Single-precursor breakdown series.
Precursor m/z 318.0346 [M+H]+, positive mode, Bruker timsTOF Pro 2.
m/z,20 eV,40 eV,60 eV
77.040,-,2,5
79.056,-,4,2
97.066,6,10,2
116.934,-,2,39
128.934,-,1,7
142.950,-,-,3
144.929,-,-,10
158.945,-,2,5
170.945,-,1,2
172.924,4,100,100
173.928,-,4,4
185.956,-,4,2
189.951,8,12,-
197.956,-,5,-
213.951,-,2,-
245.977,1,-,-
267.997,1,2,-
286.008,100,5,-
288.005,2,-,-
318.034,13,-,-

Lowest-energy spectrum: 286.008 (C11H13BrNO3+) on top. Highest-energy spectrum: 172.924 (C5H2BrO2+) on top.
fragments	286.008 C11H13BrNO3+; 189.951 C5H5BrNO2+; 172.924 C5H2BrO2+; 116.934 C3H2Br+; 97.066 C6H9O+
formula	C12H16BrNO4
smiles	COCC(NC(=O)c1occc1Br)C1CCCO1
name	3-bromo-N-[2-methoxy-1-(oxolan-2-yl)ethyl]furan-2-carboxamide
